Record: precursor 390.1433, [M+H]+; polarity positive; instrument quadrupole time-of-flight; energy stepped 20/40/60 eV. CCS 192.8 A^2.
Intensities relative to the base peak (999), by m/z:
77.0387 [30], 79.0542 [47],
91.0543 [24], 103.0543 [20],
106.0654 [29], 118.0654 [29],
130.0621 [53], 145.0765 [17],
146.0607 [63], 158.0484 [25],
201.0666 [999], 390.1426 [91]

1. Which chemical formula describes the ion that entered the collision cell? C20H19F3N3O2+
2. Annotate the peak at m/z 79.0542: C6H7+
3. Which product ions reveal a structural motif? 91.0543 = benzyl/tropylium; 77.0387 = phenyl
4. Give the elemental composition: C20H18F3N3O2
5. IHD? 12
6. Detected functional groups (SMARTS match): amide; benzene ring; pyrazole; trifluoromethyl
7. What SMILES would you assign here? Cc1ccc(-n2[nH]c(C(=O)NC(Cc3ccccc3)C(F)(F)F)cc2=O)cc1
8. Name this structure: 1-(4-methylphenyl)-5-oxo-N-(1,1,1-trifluoro-3-phenylpropan-2-yl)-2,5-dihydro-1H-pyrazole-3-carboxamide
